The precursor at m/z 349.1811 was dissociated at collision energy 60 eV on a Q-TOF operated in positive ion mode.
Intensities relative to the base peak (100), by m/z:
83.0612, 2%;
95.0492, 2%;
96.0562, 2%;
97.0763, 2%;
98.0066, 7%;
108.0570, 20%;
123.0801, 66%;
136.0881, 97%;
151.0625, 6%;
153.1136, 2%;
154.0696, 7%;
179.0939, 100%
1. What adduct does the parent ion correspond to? [M+H]+
2. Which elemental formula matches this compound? C16H24N6OS
3. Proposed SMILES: CC(C)(C)c1nc(CNC(=O)NCCc2nnc3n2CCC3)cs1
